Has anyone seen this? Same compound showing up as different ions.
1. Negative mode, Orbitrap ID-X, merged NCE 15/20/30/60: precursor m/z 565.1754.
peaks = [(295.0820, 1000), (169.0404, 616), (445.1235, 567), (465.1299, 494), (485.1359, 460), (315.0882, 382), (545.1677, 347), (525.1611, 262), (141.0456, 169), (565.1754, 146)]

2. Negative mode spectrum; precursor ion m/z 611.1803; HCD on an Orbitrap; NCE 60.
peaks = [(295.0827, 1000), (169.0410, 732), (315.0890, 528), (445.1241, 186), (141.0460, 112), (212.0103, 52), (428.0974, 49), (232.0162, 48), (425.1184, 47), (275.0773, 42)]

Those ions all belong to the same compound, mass 566.1827 from 565.1754 as [M-H]-, 566.1821 from 611.1803 as [M+HCOO]-.
{"formula": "C27H25F3N8OS", "fragments": "from the [M+HCOO]- precursor, 295.0827 C13H13F2N4S-, 275.0773 C13H12FN4S-, 232.0162 C8H5F3N3S-, 169.0410 C10H5N2O-, 141.0460 C9H5N2-", "smiles": "N#Cc1cc2cc(CN3CCC(Nc4ncnc5sc(CC(F)(F)F)cc45)CC3)c(O)cc2n1Cc1cn[nH]c1"}
